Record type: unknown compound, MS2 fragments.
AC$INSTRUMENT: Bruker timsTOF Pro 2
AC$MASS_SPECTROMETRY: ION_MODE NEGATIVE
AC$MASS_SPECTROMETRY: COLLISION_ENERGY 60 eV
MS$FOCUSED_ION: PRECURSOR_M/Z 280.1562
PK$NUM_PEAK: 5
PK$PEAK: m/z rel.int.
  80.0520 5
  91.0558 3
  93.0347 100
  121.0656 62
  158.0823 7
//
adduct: [M-H]-
formula: C15H23NO4
smiles: COCC1(C(=O)O)CCCN1C(=O)CC1=CCCCC1
